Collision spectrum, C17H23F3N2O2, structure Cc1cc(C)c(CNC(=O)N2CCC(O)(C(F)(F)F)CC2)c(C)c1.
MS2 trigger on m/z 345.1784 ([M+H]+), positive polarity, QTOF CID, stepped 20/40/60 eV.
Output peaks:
strong (>30%): 196.0585
medium (5-30%): 115.0358 133.1017 152.0687 225.0851
weak (<5%): 77.0198 91.0545 105.0515 105.0702 132.0624 135.0420 146.0457 153.0525
